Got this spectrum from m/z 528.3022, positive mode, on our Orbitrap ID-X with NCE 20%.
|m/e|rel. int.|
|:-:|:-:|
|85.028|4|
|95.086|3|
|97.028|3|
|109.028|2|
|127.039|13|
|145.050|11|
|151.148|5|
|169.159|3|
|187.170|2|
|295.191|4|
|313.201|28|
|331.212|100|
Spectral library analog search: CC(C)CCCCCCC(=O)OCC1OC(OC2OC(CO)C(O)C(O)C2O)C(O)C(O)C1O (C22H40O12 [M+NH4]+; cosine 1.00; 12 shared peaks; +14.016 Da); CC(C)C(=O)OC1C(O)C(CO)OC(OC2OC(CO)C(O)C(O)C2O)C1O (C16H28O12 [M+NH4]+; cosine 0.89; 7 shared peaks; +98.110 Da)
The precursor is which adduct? [M+NH4]+
Based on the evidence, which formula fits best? C23H42O12
Parent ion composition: C23H46NO12+
Annotate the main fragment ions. 331.212 C17H31O6+, 313.201 C17H29O5+, 295.191 C17H27O4+, 151.148 C11H19+, 145.050 C6H9O4+, 127.039 C6H7O3+, 95.086 C7H11+, 85.028 C4H5O2+
Name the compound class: Saccharolipids
In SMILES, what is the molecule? CC(C)CCCCCCCC(=O)OCC1OC(OC2OC(CO)C(O)C(O)C2O)C(O)C(O)C1O
